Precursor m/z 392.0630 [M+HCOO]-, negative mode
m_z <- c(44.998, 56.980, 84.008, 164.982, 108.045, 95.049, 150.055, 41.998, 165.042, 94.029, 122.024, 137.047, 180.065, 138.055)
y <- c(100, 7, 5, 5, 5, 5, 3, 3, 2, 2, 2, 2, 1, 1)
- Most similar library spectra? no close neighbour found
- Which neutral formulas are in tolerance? C17H17NO3S2 (-0.5 ppm), C12H18ClN5OS2 (+1.9 ppm), C10H11F6N5S (+2.5 ppm), C9H11ClFN9O3 (-2.7 ppm); 49 CHNOPSFCl formulas within 5 ppm
- Formula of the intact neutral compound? C17H17NO3S2
- What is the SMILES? Cc1cc(C(=O)NCC(O)c2ccc(-c3cccs3)s2)c(C)o1
- What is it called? N-(2-{[2,2'-bithiophene]-5-yl}-2-hydroxyethyl)-2,5-dimethylfuran-3-carboxamide
- Instrument: Orbitrap ID-X
- CE: NCE 60
